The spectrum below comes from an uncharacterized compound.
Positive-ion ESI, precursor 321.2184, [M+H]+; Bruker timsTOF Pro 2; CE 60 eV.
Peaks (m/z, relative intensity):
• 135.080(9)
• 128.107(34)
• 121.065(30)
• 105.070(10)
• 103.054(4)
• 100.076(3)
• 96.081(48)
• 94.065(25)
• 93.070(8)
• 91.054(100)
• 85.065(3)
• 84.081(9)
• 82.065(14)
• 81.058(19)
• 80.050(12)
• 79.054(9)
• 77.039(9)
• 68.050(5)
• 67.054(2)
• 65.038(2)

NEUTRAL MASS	320.2100
PRECURSOR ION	C18H29N2O3+
FRAGMENTS	128.107 C7H14NO+, 121.065 C8H9O+, 96.081 C6H10N+, 94.065 C6H8N+, 91.054 C7H7+, 82.065 C5H8N+, 81.058 C5H7N+, 80.050 C5H6N+
DIAGNOSTIC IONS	91.054 = benzyl/tropylium, 77.039 = phenyl
FORMULA	C18H28N2O3
RDBE	6
GROUPS	amide; methoxy; tertiary amine; benzene ring; pyrrolidine
SMILES	COc1ccccc1CCC(=O)N(C)CC1CC(OC)CN1C
